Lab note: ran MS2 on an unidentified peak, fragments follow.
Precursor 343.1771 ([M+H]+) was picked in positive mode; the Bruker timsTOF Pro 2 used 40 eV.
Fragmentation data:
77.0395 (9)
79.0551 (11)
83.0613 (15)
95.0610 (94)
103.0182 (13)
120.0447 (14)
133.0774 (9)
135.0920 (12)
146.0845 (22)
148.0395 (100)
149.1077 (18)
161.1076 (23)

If [M+H]+ is correct, the neutral compound is 343.1771 - 1.0073 = 342.1698 Da.
Got 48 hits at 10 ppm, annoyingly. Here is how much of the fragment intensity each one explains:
C11H22N10OS -0.2 ppm, 100%
C15H23FN4O4 -1.5 ppm, 100%
C18H22N4O3 +1.8 ppm, 100%
C16H27N2O4P -3.0 ppm, 100%
Fragment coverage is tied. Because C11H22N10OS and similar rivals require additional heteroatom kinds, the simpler C18H22N4O3 is chosen (+1.8 ppm; RDBE 10).
What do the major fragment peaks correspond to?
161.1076 C10H13N2+, loss of C8H10N2O3
149.1077 C9H13N2+, loss of C9H10N2O3
148.0395 C8H6NO2+, loss of C10H17N3O
146.0845 C9H10N2+, loss of C9H13N2O3
135.0920 C8H11N2+, loss of C10H12N2O3
120.0447 C7H6NO+, loss of C11H17N3O2
103.0182 C7H3O+, loss of C11H20N4O2
95.0610 C5H7N2+, loss of C13H16N2O3
83.0613 C4H7N2+, loss of C14H16N2O3
Suggested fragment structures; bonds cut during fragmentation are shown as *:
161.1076 *CC1(C(*)c2cnn(C)c2)CCC1
149.1077 *C(c1cnn(C)c1)C1(*)CCC1
148.0395 *C(=O)c1ccc(C(N)=O)cc1
146.0845 *C(c1cnn(C)c1)C1(*)CCC1
With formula C18H22N4O3, the structure that explains the spectrum is Cn1cc(C(NC(=O)c2ccc(C(N)=O)cc2)C2(CO)CCC2)cn1.
